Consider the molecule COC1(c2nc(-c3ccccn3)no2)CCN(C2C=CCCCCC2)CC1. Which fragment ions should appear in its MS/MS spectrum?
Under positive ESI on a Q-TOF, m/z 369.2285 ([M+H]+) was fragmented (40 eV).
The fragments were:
229.1094/999 [C12H13N4O+];
200.0827/486 [C11H10N3O+];
172.0876/562 [C10H10N3+];
114.0919/331 [C6H12NO+];
110.0605/132 [C6H8NO+];
109.1019/448 [C8H13+];
85.0654/419 [C5H9O+];
81.0704/107 [C6H9+]
Ion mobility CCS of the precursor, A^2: 188.0
